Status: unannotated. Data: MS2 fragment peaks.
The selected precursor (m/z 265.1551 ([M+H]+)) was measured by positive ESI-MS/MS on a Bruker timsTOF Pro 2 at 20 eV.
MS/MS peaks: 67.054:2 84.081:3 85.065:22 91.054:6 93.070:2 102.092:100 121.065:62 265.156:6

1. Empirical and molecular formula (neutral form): C14H20N2O3
2. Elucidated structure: COc1ccccc1CNC(=O)NCC1CCCO1
